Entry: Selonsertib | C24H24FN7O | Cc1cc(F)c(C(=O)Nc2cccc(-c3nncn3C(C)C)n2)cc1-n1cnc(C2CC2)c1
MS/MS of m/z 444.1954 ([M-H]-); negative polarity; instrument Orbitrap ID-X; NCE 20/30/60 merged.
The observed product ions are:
m_z: [444.193, 215.098, 195.092, 107.061, 228.088, 424.187, 83.061, 186.042]
relInt: [999, 979, 933, 280, 98, 90, 64, 35]
